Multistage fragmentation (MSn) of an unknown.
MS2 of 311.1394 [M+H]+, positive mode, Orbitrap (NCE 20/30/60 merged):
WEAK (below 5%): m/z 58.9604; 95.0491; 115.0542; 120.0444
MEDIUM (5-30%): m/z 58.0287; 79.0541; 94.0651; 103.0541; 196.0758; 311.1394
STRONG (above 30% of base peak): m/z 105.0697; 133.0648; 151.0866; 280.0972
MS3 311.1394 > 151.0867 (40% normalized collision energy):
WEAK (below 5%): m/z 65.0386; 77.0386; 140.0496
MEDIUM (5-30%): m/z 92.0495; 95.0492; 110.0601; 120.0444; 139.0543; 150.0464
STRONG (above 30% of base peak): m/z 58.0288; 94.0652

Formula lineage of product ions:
C18H19N2O3+ -(C10H8O2)-> C8H11N2O+
1. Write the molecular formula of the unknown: C18H18N2O3
2. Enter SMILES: CNC(=O)c1cccc(NC(=O)C2CCOc3ccccc32)c1
